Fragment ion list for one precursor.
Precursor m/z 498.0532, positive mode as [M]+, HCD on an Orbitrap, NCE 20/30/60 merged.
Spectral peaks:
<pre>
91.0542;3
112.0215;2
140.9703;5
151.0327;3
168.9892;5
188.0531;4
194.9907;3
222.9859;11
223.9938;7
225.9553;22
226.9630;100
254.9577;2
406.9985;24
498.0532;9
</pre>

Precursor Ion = C24H21ClN3OS3+
Fragments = 406.9985 C17H14ClN3OS3+, 91.0542 C7H7+
Diagnostic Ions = 91.0542 = benzyl/tropylium
Formula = C24H21ClN3OS3+
Groups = aniline nitrogen, thioether, benzene ring, thiazole, aryl chloride
Smiles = CCn1c(=Cc2scc[n+]2Cc2ccccc2)sc(=C2Sc3cc(Cl)ccc3N2C)c1=O
